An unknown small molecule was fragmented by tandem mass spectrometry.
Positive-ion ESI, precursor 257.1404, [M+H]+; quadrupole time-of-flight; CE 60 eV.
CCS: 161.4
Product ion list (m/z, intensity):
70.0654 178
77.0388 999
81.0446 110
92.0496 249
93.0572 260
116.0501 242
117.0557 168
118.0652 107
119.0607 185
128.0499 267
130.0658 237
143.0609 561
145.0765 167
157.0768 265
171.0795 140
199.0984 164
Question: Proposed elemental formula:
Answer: C14H16N4O
Question: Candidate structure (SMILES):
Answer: OC1CCN(c2cc(Nc3ccccc3)ncn2)C1
Question: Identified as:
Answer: (3S)-1-[6-(phenylamino)pyrimidin-4-yl]pyrrolidin-3-ol
